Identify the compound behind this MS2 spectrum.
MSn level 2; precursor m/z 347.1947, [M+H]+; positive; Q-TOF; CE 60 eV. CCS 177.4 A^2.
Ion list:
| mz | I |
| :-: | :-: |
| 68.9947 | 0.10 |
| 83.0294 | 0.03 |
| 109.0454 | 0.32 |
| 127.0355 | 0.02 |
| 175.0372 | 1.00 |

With [M+H]+ as the ion type, we get M = 347.1947 - 1.0073 = 346.1874.
Taking C17H25F3N2O2 from the 39 candidates at 10 ppm (+1.8 ppm error, RDBE 5).
How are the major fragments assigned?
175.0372 C8H6F3O+, loss of C9H20N2O
68.9947 CF3+, loss of C16H26N2O2
In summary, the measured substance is CC(C)NC1(CO)CCN(Cc2ccc(OC(F)(F)F)cc2)CC1, of composition C17H25F3N2O2.
